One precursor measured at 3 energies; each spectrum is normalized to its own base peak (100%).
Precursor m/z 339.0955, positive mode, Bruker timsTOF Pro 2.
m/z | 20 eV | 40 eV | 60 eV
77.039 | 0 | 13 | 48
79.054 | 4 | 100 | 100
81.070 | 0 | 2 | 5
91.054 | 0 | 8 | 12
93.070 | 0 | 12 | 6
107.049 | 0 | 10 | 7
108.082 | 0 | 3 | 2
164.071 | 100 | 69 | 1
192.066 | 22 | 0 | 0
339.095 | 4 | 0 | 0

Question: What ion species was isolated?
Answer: [M+H]+
Question: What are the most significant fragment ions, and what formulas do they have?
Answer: 192.066 C10H10NO3+, 107.049 C7H7O+, 93.070 C7H9+, 91.054 C7H7+, 79.054 C6H7+, 77.039 C6H5+
Question: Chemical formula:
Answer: C16H13F3N2O3
Question: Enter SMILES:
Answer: O=C(CN1C(=O)C2CC=CCC2C1=O)Nc1ccc(F)c(F)c1F
Question: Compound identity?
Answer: 2-(1,3-dioxo-2,3,3a,4,7,7a-hexahydro-1H-isoindol-2-yl)-N-(2,3,4-trifluorophenyl)acetamide
